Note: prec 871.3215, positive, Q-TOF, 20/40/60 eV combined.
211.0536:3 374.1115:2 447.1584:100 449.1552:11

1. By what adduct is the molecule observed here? [2M+Na]+
2. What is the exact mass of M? 424.1681
3. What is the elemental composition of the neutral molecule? C21H24N6O2S
4. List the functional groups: amide; thioether; benzene ring; pyridine
5. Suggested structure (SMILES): Cc1ccccc1-n1c(SCC(=O)NC(C)C(=O)N(C)C)nnc1-c1ccncc1
6. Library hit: N,N-dimethyl-2-(2-{[4-(2-methylphenyl)-5-(pyridin-4-yl)-4H-1,2,4-triazol-3-yl]sulfanyl}acetamido)propanamide
